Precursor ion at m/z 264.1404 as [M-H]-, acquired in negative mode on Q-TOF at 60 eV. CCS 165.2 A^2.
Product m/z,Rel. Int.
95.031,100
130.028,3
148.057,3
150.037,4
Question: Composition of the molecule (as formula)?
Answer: C15H20FNO2
Question: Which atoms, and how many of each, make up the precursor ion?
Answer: C15H19FNO2-
Question: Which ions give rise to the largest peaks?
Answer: 150.037 C8H5FNO-, 130.028 C8H4NO-, 95.031 C6H4F-
Question: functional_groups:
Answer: amide; alcohol; benzene ring; aryl fluoride
Question: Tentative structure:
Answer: O=C(CC1(O)CCCCC1)NCc1ccc(F)cc1
